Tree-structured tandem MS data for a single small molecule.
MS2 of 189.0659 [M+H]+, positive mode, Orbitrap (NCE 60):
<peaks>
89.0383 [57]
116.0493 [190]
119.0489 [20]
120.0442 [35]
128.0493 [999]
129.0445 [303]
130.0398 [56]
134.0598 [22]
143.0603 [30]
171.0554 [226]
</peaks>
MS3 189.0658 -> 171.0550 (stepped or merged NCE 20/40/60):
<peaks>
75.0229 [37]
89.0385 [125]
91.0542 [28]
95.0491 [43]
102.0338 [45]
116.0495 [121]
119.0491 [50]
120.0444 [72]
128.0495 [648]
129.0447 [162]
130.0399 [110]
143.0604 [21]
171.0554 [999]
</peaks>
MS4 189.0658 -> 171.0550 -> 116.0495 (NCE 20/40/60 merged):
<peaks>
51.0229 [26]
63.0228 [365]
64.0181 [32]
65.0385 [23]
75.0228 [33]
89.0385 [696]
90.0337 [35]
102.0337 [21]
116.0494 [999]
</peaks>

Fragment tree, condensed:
C10H9N2O2+ -(H2O)-> C10H7N2O+ -(C2HNO)-> C8H6N+
formula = C10H8N2O2
smiles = Nc1c(C(=O)O)cnc2ccccc12
name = 4-aminoquinoline-3-carboxylic Acid
